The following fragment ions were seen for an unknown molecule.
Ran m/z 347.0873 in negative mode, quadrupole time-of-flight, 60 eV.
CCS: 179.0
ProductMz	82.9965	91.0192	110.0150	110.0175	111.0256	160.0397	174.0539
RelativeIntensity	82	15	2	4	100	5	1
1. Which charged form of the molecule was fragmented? [M-H]-
2. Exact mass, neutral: 348.0944
3. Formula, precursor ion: C17H16FN2O3S-
4. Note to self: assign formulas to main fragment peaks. 160.0397 C9H6NO2-; 111.0256 C6H4FO-; 110.0175 C6H3FO-; 91.0192 C6H3O-; 82.9965 C4H3S-
5. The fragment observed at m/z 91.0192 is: C6H3O-
6. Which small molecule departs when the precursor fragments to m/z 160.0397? C8H10FNOS
7. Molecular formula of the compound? C17H17FN2O3S
8. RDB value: 10
9. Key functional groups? amide, phenol, benzene ring, thiophene, aryl fluoride
10. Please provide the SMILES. O=C(c1cccs1)N1CCCN(C(=O)c2c(O)cccc2F)CC1
11. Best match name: 3-fluoro-2-[4-(thiophene-2-carbonyl)-1,4-diazepane-1-carbonyl]phenol
